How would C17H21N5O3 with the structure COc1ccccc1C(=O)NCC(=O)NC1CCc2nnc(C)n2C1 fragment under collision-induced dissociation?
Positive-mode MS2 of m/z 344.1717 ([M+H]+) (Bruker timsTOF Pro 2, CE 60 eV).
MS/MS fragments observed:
strong (>30%): 135.0446 77.0394
medium (5-30%): 92.0265 120.0213 79.0550
weak (<5%): 105.0344 136.0879
